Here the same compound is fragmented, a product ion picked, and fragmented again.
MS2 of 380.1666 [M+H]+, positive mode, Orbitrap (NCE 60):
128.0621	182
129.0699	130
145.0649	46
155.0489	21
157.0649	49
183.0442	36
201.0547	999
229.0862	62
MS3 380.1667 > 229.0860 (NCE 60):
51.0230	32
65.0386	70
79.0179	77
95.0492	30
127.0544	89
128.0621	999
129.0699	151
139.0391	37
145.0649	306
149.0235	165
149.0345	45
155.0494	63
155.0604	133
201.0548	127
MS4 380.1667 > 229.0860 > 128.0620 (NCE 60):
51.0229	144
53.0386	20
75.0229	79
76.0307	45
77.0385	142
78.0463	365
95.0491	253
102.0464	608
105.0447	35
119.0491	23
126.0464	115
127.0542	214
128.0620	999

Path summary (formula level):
C20H24F2NO4+ -(C6H11F2NO)-> C14H13O3+ -(C4H5O3)-> C10H8+
- So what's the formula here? C20H23F2NO4
- Proposed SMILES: CCOC(=O)c1ccc(-c2ccc(CN3CCC(O)(C(F)F)CC3)o2)cc1
